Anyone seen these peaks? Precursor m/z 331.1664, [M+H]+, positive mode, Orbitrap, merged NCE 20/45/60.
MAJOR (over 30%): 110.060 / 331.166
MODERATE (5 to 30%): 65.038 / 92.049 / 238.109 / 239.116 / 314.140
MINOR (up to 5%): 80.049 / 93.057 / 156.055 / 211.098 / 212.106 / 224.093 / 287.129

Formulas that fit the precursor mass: C19H18N6 (-0.5 ppm), C10H24ClFN6O3 (+2.7 ppm), C8H21ClF2N10 (-4.9 ppm); 25 CHNOPSFCl formulas within 5 ppm. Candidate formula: C19H18N6. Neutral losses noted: H3N (ammonia) to 314.140. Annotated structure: Cc1ccc(-n2ncc3c(NCc4ccccn4)ncnc32)cc1C.
